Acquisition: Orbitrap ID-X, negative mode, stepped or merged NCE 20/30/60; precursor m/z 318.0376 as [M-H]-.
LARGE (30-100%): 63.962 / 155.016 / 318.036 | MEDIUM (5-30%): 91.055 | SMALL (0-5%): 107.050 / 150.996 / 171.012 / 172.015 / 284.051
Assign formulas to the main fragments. 63.962 O2S-
Identify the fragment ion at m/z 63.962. O2S-
Formula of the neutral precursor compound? C14H13N3O2S2
Note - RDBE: 10
Functional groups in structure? aniline nitrogen, sulfonamide, benzene ring
Compound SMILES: c1(C)ccc2nsnc2c1NS(=O)(=O)c1ccc(C)cc1
